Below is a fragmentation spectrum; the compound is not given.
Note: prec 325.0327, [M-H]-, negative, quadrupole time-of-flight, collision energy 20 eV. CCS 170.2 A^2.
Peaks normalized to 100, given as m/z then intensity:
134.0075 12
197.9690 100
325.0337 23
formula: C13H14N2O4S2
smiles: CC1CCC(C(=O)O)N1S(=O)(=O)c1cnc2ccsc2c1
